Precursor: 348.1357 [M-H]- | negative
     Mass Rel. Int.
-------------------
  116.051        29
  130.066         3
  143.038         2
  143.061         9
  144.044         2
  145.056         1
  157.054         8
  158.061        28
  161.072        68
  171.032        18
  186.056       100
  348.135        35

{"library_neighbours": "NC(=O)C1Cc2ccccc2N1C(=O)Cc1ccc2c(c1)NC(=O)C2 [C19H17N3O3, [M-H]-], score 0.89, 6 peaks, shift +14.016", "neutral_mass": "349.1426", "formula": "C20H19N3O3", "rdbe": "13", "smiles": "COc1cccc2[nH]cc(CC(=O)N3c4ccccc4CC3C(N)=O)c12", "instrument": "Bruker timsTOF Pro 2", "collision_energy": "stepped 20/40/60 eV", "ccs": "179.6"}
